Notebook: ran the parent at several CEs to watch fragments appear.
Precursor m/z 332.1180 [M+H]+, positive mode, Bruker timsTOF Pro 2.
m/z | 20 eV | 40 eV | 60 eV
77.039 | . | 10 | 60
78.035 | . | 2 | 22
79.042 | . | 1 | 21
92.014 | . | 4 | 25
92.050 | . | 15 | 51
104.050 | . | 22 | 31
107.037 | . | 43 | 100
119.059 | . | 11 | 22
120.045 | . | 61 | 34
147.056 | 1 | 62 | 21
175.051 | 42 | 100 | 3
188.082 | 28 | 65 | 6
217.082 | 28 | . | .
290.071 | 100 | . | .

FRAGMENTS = 290.071 C12H12N5O2S+, 188.082 C10H10N3O+, 175.051 C9H7N2O2+, 147.056 C8H7N2O+, 119.059 C7H7N2+
FORMULA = C15H17N5O2S
SMILES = CCCc1noc2nc(CC)cc(C(=O)N(C)c3nncs3)c12
